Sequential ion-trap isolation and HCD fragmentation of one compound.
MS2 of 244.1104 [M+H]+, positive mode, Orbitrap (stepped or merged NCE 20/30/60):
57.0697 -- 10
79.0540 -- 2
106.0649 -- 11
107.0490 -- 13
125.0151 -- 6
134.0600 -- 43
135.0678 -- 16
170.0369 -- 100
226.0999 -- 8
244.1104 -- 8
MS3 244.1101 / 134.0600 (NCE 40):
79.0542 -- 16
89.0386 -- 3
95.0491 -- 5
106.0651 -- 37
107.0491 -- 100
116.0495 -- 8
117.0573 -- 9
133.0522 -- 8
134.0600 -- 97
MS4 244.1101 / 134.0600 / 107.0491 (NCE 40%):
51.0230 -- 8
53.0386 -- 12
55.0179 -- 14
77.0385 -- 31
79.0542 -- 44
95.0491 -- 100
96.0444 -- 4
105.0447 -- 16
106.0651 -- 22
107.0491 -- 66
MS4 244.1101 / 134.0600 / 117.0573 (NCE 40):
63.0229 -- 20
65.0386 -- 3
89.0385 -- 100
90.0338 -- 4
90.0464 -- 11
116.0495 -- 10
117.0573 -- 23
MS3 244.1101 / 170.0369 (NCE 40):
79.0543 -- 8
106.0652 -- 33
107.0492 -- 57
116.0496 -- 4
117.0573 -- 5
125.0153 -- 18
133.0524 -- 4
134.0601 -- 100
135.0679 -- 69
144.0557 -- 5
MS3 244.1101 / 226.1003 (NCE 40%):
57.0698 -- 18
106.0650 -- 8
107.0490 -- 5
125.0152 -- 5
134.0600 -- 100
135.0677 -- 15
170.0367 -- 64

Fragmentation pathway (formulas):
C12H19ClNO2+, minus C4H11ClO gives C8H8NO+, minus CHN gives C7H7O+
C12H19ClNO2+, minus C4H11ClO gives C8H8NO+, minus HO gives C8H7N+
C12H19ClNO2+, minus C4H10O gives C8H9ClNO+
C12H19ClNO2+, minus H2O gives C12H17ClNO+
Formula: C12H18ClNO2
Name: Hoku-81
Smiles: CC(C)(C)NCC(O)c1ccc(O)cc1Cl
